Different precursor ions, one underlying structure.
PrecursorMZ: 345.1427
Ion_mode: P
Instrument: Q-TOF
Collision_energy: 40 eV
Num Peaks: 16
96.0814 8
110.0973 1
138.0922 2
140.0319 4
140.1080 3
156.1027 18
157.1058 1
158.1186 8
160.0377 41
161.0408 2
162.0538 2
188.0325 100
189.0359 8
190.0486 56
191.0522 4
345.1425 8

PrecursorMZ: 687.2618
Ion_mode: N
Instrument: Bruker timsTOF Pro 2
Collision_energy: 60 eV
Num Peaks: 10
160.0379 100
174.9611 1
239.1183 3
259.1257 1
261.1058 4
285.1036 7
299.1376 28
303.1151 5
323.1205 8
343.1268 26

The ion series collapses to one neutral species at 344.1354 from 345.1427 as [M+H]+, 344.1345 from 687.2618 as [2M-H]-.
1. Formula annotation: C16H19F3N2O3
2. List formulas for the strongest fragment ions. from the [2M-H]- precursor, 303.1151 C16H16FN2O3-, 299.1376 C15H18F3N2O-, 160.0379 C7H5F3N-
3. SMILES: Cc1ncc(C(F)(F)F)cc1C(=O)N1CCCC(CC(=O)O)CC1
